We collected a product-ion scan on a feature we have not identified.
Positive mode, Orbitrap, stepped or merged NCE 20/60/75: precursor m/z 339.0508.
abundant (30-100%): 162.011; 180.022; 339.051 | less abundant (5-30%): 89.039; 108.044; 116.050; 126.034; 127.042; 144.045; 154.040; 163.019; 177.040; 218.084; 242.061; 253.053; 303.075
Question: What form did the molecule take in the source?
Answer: [M+H]+
Question: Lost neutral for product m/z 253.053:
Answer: CHF3O
Question: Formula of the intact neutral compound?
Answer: C16H10ClF3N2O
Question: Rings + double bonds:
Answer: 11
Question: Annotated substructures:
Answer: aniline nitrogen; benzene ring; pyridine; trifluoromethyl; aryl chloride
Question: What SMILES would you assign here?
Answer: FC(F)(F)Oc1ccc(Nc2ccc3cccc(Cl)c3n2)cc1
